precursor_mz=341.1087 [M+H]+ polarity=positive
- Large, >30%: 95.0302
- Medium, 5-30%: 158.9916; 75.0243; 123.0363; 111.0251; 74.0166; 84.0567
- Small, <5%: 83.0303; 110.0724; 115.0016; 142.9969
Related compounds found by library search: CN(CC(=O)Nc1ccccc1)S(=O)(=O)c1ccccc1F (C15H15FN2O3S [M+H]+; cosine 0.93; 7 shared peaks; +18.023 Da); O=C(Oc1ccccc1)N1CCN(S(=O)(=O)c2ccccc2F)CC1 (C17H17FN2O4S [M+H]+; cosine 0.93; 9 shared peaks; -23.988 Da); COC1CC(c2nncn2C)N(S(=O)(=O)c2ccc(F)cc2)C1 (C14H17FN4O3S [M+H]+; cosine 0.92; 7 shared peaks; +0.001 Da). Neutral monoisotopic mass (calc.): 340.1005. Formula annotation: C14H17FN4O3S. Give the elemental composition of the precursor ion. C14H18FN4O3S+. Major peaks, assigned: 158.9916 C6H4FO2S+; 95.0302 C6H4F+; 84.0567 C3H6N3+. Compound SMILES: c1(C2CC(OC)CN2S(=O)(=O)c2ccccc2F)nncn1C. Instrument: Bruker timsTOF Pro 2. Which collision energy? 60 eV. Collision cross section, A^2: 168.3.
